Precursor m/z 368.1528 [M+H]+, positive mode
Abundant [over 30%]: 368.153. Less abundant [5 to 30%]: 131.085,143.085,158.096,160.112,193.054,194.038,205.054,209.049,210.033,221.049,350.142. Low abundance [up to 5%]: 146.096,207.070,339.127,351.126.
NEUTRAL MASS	367.1467
CANDIDATE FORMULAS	C8H21ClF3N9O2 (-1.0 ppm), C15H26FNO6S (-2.6 ppm), C19H21N5OS (-3.2 ppm); 37 CHNOPSFCl formulas within 5 ppm
FORMULA	C19H21N5OS
FRAGMENTS	221.049 C9H9N4OS+; 209.049 C8H9N4OS+; 205.054 C9H9N4S+; 194.038 C8H8N3OS+; 160.112 C11H14N+; 158.096 C11H12N+; 143.085 C11H11+; 131.085 C10H11+
SMILES	Cn1cc(-c2nc(C(=O)N3CC(CN)C(c4ccccc4)C3)cs2)cn1
INSTRUMENT	Orbitrap ID-X
COLLISION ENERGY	NCE 20%
